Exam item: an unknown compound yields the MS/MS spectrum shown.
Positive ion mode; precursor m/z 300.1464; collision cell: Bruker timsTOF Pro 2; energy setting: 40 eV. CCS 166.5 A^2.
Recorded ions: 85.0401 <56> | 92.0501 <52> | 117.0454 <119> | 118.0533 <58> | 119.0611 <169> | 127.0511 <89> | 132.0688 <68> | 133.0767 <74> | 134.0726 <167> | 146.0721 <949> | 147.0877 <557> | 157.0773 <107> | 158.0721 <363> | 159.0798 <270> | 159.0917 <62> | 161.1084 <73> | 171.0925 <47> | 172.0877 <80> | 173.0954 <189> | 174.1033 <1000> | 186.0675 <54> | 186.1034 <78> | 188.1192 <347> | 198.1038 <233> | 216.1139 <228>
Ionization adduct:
[M+H]+
What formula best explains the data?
C15H17N5O2
Structural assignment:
Cc1ccc(C#N)c(N2CC(C)OC(c3nnc(C)o3)C2)n1
